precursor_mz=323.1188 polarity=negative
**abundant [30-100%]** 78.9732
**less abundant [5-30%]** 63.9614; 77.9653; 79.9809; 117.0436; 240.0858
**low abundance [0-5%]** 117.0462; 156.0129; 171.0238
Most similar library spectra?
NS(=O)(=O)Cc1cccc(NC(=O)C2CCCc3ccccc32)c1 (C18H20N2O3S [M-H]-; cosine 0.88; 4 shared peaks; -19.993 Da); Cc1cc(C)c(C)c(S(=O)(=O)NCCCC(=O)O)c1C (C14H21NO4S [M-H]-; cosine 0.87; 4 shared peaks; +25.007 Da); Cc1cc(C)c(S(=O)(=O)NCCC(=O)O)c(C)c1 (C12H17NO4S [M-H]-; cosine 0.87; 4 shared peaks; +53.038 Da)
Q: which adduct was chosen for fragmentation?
[M-H]-
Deduce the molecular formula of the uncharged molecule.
C14H20N4O3S
Precursor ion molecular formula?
C14H19N4O3S-
Fragment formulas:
79.9809 H2NO2S-; 78.9732 HNO2S-; 77.9653 NO2S-
What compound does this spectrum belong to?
N-cyclopropyl-4-(2-sulfamoylphenyl)piperazine-1-carboxamide
Enter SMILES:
O=S(N)(=O)c1ccccc1N1CCN(C(=O)NC2CC2)CC1
MS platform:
Bruker timsTOF Pro 2
Which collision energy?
60 eV
Collision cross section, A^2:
173.4
